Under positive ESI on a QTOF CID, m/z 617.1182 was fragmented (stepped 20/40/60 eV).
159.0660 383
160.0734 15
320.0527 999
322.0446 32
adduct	[2M+Na]+
neutral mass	297.0635
formula	C14H13F2NO2S
precursor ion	C28H26F4N2NaO4S2+
fragments	320.0527 C14H13F2NNaO2S+
smiles	c1cc(F)cc(S(=O)Cc2cccc(OCC)n2)c1F
name	2-[(2,5-difluorobenzenesulfinyl)methyl]-6-ethoxypyridine
